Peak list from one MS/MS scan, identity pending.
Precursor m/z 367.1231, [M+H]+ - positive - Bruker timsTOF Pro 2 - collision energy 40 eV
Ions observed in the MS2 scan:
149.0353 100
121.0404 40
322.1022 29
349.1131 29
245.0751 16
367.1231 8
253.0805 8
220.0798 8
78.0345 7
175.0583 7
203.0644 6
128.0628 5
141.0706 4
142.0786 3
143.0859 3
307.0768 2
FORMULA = C19H18N4O2S
SMILES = CC(C)c1sc(NC(=O)c2ccc(C(N)=O)nc2)nc1-c1ccccc1
